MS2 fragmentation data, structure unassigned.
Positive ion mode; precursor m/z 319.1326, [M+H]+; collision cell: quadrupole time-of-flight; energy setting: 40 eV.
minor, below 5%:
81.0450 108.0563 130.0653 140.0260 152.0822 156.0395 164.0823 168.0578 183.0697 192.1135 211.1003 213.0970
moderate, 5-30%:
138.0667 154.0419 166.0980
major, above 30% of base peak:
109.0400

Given [M+H]+, one obtains M = 319.1326 - 1.0073 = 318.1253 Da.
10 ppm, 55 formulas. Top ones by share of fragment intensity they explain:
C11H16F2N6O3 +0.4 ppm, 100%
C12H20FN4O3P -1.2 ppm, 100%
C16H19ClN4O +1.8 ppm, 97%
C14H15FN6O2 +4.0 ppm, 100%
C11H19FN6O2S -6.6 ppm, 100%
Both C16H19ClN4O and C11H16F2N6O3 annotate the same product ions, yet the formula is C16H19ClN4O (+1.8 ppm, RDBE 9).
What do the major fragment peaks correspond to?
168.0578 C9H11ClN+, loss of C7H9N3O
166.0980 C8H12N3O+, loss of C8H8ClN
164.0823 C8H10N3O+, loss of C8H10ClN
154.0419 C8H9ClN+, loss of C8H11N3O
152.0822 C7H10N3O+, loss of C9H10ClN
140.0260 C7H7ClN+, loss of C9H13N3O
138.0667 C6H8N3O+, loss of C10H12ClN
109.0400 C5H5N2O+, loss of C11H15ClN2
81.0450 C4H5N2+, loss of C12H15ClN2O
Bond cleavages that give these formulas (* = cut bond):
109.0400 *C(=O)c1c[nH]c(C)n1
81.0450 *c1c[nH]c(C)n1
Assigned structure Cc1nc(C(=O)N2CCCN(c3ccccc3Cl)CC2)c[nH]1; molecular formula C16H19ClN4O.
